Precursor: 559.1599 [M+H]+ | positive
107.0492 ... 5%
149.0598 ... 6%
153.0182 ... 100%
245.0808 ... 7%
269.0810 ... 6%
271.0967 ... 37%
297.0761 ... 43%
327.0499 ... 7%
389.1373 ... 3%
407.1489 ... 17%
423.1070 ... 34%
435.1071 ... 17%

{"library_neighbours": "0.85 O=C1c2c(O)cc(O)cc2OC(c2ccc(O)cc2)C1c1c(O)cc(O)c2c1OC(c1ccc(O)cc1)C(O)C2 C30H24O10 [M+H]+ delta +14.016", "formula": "C31H26O10", "diagnostic_ions": "107.0492 = hydroxybenzyl", "groups": "ketone; phenol; alcohol; methoxy; benzene ring", "smiles": "COc1ccc(C2Oc3cc(O)cc(O)c3C(=O)C2c2c(O)cc3c(c2O)CC(O)C(c2ccc(O)cc2)O3)cc1", "instrument": "Orbitrap ID-X", "collision_energy": "NCE 20"}
